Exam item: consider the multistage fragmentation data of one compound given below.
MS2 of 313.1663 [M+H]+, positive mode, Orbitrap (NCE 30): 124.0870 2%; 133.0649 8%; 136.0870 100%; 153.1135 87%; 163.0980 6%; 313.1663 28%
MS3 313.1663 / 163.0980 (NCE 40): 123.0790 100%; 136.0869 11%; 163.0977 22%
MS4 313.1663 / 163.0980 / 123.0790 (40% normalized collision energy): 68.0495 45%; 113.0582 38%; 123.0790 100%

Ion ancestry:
C17H21N4O2+, minus C9H10O2 gives C8H11N4+, minus C2H2N gives C6H9N3+
FORMULA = C17H20N4O2
SMILES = n12c(nnc1CCNC(=O)C1CCOc3ccccc31)CCC2
